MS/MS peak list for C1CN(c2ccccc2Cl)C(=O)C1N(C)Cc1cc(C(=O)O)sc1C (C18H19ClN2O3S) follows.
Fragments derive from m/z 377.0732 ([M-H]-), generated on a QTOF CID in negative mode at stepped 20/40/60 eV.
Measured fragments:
111.028 (19) "C6H7S-"
126.012 (33) "C6H5ClN-"
194.037 (20) "C10H9ClNO-"
194.065 (46) "C10H12NOS-"
206.064 (12) "C11H12NOS-"
221.049 (100) "C11H10ClN2O-"
333.084 (56) "C17H18ClN2OS-"
Collision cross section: 185.7
